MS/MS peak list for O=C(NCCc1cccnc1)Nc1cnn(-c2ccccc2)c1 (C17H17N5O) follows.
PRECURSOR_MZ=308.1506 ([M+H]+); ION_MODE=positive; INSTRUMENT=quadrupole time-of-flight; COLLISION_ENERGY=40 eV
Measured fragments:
mz,intensity,formula
106.065,100,C7H8N+
149.072,38,C8H9N2O+
186.067,29,C10H8N3O+
143.061,15,C9H7N2+
93.058,13,C6H7N+
160.088,13,C9H10N3+
116.050,8,
133.077,8,C8H9N2+
131.061,6,C8H7N2+
168.056,4,C10H6N3+
78.034,3,C5H4N+
104.050,3,C7H6N+
77.039,3,C6H5+
123.092,3,C7H11N2+
158.072,3,C9H8N3+
